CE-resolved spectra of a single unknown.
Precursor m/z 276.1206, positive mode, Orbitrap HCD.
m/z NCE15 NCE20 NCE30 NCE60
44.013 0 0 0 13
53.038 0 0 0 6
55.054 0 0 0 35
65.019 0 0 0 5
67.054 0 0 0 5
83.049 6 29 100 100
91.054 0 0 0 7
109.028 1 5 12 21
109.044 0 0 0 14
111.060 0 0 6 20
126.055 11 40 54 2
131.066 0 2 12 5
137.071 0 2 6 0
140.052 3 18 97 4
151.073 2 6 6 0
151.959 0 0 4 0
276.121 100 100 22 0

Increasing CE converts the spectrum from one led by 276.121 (C13H17F3NO2+) to one led by 83.049 (C5H7O+).
Adduct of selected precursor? [M+H]+. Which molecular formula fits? C13H16F3NO2. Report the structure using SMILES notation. Cc1cc(C(=O)NC2CCC(C(F)(F)F)CC2)co1.
